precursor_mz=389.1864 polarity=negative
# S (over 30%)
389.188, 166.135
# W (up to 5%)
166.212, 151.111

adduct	[M-H]-
formula	C19H27ClN6O
smiles	CC(C)CCc1cc(NC(=O)NC2CCN(c3ncccc3Cl)C2)n(C)n1
instrument	Bruker timsTOF Pro 2
collision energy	20 eV
ccs	211.0
